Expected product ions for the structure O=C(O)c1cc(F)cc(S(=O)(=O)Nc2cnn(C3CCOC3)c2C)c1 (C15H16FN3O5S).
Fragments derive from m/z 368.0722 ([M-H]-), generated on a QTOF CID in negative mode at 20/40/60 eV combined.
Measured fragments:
m_z = [95.0301, 96.0566, 158.9921, 166.0986, 230.0611, 324.0833, 368.0736];
intensity = [0.22, 0.32, 1.00, 0.18, 0.15, 0.16, 0.51];
annotation = ["C6H4F-", "C4H6N3-", "C6H4FO2S-", "C8H12N3O-", "", "C14H15FN3O3S-", "C15H15FN3O5S-"]
